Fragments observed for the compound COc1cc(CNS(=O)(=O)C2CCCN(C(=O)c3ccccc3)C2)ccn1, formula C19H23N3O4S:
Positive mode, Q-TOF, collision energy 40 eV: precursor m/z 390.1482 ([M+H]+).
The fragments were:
medium (5-30%) | 77.040 [C6H5+]; 188.108 [C12H14NO+]; 138.079 [C7H10N2O+]; 137.072 [C7H9N2O+]; 123.056 [C6H7N2O+]
tall (>30%) | 105.034 [C7H5O+]
CCS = 184.7
